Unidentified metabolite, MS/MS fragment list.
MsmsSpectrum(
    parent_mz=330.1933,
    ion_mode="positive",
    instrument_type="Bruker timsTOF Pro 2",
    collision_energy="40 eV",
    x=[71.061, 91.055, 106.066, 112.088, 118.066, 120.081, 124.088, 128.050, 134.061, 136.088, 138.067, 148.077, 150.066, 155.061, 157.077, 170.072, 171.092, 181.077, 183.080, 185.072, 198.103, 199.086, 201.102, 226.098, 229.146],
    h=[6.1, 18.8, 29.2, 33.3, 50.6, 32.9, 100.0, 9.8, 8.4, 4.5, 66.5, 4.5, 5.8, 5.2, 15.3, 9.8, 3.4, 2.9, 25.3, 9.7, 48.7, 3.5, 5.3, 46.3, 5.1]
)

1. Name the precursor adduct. [M+H]+
2. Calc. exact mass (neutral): 329.1852
3. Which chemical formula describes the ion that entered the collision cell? C17H24N5O2+
4. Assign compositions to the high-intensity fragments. 226.098 C13H12N3O+, 138.067 C6H8N3O+, 124.088 C6H10N3+, 118.066 C8H8N+, 112.088 C5H10N3+
5. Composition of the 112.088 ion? C5H10N3+
6. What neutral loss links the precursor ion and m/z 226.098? C4H12N2O
7. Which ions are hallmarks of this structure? 91.055 = benzyl/tropylium
8. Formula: C17H23N5O2
9. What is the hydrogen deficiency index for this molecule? 9
10. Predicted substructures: amide, aniline nitrogen, benzene ring, pyrazole
11. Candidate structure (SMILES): CC(=O)N(C)Cc1ccccc1NCC(=O)Nc1cc(C)nn1C
